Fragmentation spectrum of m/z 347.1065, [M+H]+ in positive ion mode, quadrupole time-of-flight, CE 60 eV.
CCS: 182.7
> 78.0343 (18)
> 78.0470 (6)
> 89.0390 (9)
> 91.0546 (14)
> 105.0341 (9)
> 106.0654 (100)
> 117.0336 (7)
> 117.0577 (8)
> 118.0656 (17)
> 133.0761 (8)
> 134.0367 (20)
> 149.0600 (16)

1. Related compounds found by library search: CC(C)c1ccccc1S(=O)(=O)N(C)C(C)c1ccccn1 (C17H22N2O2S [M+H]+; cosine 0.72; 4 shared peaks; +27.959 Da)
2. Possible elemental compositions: C17H15F5O2 (0.0 ppm), C17H18N2O4S (+1.4 ppm), C17H18F4OS (-6.4 ppm); 94 CHNOPSFCl formulas within 10 ppm
3. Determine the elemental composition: C17H18N2O4S
4. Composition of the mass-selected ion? C17H19N2O4S+
5. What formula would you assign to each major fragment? 149.0600 C9H9O2+; 134.0367 C8H6O2+; 118.0656 C8H8N+; 106.0654 C7H8N+; 78.0343 C5H4N+
6. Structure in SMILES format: COC(=O)c1cc(S(=O)(=O)N2CC(c3ccccn3)C2)ccc1C
